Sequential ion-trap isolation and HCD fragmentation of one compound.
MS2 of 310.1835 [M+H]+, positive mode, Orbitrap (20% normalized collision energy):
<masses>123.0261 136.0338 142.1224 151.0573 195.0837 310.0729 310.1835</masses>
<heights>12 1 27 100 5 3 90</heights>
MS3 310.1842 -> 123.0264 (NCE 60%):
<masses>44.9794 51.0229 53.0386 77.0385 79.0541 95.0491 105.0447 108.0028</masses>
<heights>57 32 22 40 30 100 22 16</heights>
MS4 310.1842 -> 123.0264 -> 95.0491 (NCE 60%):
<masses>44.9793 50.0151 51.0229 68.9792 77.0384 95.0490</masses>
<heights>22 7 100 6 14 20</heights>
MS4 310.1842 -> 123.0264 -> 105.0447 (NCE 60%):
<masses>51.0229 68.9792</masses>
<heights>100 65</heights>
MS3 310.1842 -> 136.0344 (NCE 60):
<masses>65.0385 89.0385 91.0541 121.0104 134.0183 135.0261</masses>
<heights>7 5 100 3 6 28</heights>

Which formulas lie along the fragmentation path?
C17H28NO2S+ -(C10H21NO2)-> C7H7S+
C17H28NO2S+ -(C9H20NO2)-> C8H8S+
{"formula": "C17H27NO2S", "smiles": "Cc1ccc(SCCOCCN2CC(C)OC(C)C2)cc1"}
